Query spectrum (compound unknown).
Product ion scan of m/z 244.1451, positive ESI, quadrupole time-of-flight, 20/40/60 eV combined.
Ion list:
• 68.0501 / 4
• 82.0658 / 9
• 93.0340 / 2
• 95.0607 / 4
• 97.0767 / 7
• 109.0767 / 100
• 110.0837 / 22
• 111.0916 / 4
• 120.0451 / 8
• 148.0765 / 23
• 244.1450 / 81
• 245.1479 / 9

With [M+H]+ as the ion type, we get M = 244.1451 - 1.0073 = 243.1378.
10 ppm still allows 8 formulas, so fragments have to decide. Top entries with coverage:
C11H18FN3O2 -2.0 ppm, 66%
C14H17N3O +2.7 ppm, 82%
C12H22NO2P -4.1 ppm, 8%
C13H22ClNO -4.8 ppm, 7%
C7H14FN9 +9.1 ppm, 65%
Consensus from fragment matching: C14H17N3O (+2.7 ppm error, RDBE 8).
Reading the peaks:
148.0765 C9H10NO+, loss of C5H8N2
120.0451 C7H6NO+, loss of C7H12N2
111.0916 C6H11N2+, loss of C8H7NO
109.0767 C6H9N2+, loss of C8H9NO
97.0767 C5H9N2+, loss of C9H9NO
95.0607 C5H7N2+, loss of C9H11NO
Fragments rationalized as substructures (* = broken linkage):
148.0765 *CN1CCOc2ccccc21
111.0916 *Cc1cn(C)nc1C
109.0767 *Cc1cn(C)nc1C
97.0767 *c1cn(C)nc1C
The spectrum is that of 4-[(1,3-dimethyl-1H-pyrazol-4-yl)methyl]-3,4-dihydro-2H-1,4-benzoxazine, C14H17N3O, SMILES N1(Cc2cn(C)nc2C)CCOc2ccccc21.
